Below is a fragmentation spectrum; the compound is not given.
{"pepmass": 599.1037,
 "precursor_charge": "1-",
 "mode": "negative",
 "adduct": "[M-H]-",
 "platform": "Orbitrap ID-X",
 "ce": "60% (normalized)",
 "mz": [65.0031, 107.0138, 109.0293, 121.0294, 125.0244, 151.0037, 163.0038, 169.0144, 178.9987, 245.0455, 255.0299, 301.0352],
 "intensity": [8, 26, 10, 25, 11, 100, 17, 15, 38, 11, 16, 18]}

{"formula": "C28H24O15", "groups": "ester, phenol, alcohol, glycoside, benzene ring", "smiles": "CC1OC(Oc2c(-c3ccc(O)c(O)c3)oc3cc(O)cc(O)c3c2=O)C(OC(=O)c2cc(O)c(O)c(O)c2)C(O)C1O", "name": "2''-O-Galloylquercitrin", "main_genus": "Persicaria"}
